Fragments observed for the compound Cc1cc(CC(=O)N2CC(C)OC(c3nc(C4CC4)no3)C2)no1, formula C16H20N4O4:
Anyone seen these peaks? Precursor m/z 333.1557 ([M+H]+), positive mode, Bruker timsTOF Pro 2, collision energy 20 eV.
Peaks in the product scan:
# tall (30-100%)
124.040	210.124	333.156
# medium (5-30%)
100.077	181.098	223.109
# short (0-5%)
96.045	275.114
